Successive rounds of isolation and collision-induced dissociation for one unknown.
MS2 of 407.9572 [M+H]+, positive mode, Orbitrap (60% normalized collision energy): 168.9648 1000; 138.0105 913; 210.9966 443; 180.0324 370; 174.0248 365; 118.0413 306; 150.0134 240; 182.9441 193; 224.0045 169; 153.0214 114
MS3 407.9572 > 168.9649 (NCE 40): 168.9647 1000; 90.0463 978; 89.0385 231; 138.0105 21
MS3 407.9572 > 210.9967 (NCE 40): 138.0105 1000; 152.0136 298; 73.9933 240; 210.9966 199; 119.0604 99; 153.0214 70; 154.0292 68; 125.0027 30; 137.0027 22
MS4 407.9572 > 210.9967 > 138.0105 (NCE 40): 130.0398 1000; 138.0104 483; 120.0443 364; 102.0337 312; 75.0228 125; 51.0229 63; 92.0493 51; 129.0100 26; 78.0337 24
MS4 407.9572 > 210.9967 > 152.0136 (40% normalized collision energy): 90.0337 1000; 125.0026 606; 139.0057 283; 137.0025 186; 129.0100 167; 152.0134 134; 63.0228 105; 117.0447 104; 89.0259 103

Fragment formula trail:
C16H12BrClN3OS+ -(C9H6ClN3OS)-> C7H6Br+
1. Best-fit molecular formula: C16H11BrClN3OS
2. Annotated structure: O=C(CSc1n[nH]c(-c2ccccc2Cl)n1)c1ccc(Br)cc1
3. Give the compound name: 1-(4-bromophenyl)-2-{[3-(2-chlorophenyl)-1H-1,2,4-triazol-5-yl]sulfanyl}ethanone
